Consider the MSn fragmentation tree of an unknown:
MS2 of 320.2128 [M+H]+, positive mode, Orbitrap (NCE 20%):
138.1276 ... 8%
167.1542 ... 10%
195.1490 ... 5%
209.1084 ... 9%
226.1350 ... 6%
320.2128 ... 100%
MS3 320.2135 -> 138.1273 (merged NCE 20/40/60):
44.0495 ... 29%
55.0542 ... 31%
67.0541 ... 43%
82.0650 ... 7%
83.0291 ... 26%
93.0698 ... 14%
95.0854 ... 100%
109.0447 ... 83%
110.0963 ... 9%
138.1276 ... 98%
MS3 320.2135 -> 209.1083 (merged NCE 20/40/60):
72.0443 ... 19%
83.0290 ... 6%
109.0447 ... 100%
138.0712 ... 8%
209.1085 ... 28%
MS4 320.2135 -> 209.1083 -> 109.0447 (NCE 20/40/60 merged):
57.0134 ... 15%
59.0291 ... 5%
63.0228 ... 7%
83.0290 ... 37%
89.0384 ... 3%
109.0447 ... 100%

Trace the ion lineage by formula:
C18H27FN3O+ -(C9H11FN2O)-> C9H16N+
C18H27FN3O+ -(C7H13N)-> C11H14FN2O+ -(C4H8N2O)-> C7H6F+
{"formula": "C18H26FN3O", "smiles": "O=C(CN1CCNCC12CCCCC2)NCc1ccc(F)cc1"}
